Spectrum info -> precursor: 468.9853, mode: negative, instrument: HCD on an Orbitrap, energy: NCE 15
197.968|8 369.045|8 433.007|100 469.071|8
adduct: [M+Cl]-
neutral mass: 434.0162
formula: C19H15ClN2O4S2
precursor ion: C19H15Cl2N2O4S2-
fragments: 433.007 C19H14ClN2O4S2-; 197.968 C7H4NO2S2-
class: Organoheterocyclic compounds > Benzothiazoles
name: Lanifibranor
smiles: O=C(O)CCCc1cc2cc(Cl)ccc2n1S(=O)(=O)c1ccc2ncsc2c1
